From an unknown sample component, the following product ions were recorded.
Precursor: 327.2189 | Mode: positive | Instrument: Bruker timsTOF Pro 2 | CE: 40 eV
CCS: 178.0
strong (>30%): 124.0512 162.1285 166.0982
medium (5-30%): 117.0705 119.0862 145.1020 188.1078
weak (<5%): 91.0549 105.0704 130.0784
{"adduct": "[M+H]+", "neutral_mass": "326.2107", "precursor_ion": "C19H27N4O+", "fragments": "166.0982 C8H12N3O+, 162.1285 C11H16N+, 124.0512 C5H6N3O+", "diagnostic_ions": "91.0549 = benzyl/tropylium", "formula": "C19H26N4O", "rdbe": "9", "groups": "urea, benzene ring, pyrazole", "smiles": "CC(C)n1nc(NC(=O)N2CCCc3ccccc3CC2)cc1C"}
